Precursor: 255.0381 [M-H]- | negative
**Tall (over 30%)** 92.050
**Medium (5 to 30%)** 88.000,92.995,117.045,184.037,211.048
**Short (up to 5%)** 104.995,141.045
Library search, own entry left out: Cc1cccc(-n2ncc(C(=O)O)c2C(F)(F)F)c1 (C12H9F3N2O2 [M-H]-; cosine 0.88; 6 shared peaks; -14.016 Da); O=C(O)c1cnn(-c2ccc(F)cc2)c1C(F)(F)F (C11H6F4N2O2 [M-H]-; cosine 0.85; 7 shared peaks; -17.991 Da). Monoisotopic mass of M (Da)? 256.0460. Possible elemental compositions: C10H18Cl2OS (-0.6 ppm), C14H6F2N2O (+2.2 ppm), C11H7F3N2O2 (-2.3 ppm); 16 CHNOPSFCl formulas within 5 ppm. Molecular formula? C11H7F3N2O2. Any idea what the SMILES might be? O=C(O)c1cnn(-c2ccccc2)c1C(F)(F)F. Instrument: Orbitrap ID-X. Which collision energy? NCE 60%.
